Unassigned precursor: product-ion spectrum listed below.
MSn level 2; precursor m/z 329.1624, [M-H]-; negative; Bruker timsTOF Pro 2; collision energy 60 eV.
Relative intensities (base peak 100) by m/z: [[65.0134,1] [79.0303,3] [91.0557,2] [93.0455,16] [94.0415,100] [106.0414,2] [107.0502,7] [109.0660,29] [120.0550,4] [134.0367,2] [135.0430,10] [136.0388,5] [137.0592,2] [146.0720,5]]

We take [M-H]-, so the intact neutral weighs 329.1624 + 1.0073 = 330.1697 Da.
How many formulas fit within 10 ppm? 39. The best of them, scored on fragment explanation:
C10H22N10OS -0.6 ppm, 100%
C17H22N4O3 +1.5 ppm, 100%
C13H18N10O +9.6 ppm, 100%
Equally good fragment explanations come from C17H22N4O3 and C13H18N10O. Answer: C17H22N4O3, with +1.5 ppm error and RDBE 9.
Proposed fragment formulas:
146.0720 C8H8N3-, loss of C9H13NO3
136.0388 C7H6NO2-, loss of C10H15N3O
120.0550 C6H6N3-, loss of C11H15NO3
109.0660 C7H9O-, loss of C10H12N4O2
107.0502 C7H7O-, loss of C10H14N4O2
94.0415 C4H4N3-, loss of C13H17NO3
93.0455 C5H5N2-, loss of C12H16N2O3
Answer: C17H22N4O3, Cc1oc(C)c(C(=O)NC2CCOCC2Nc2ccncn2)c1C
